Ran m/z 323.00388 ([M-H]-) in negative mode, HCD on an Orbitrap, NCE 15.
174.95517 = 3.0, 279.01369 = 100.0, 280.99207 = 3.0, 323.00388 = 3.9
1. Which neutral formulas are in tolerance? C9H19Cl2O4PS (-2.2 ppm), C16H11Cl2FO2 (-2.6 ppm), C9H16Cl2F2N2S2 (+3.6 ppm), C8H11F3O8S (-4.7 ppm); 52 CHNOPSFCl formulas within 5 ppm
2. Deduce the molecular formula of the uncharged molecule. C16H11Cl2FO2
3. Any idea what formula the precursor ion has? C16H10Cl2FO2-
4. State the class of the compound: Benzenoids > Benzene and substituted derivatives > Biphenyls and derivatives
5. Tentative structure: O=C(O)C1(c2ccc(-c3ccc(Cl)c(Cl)c3)c(F)c2)CC1
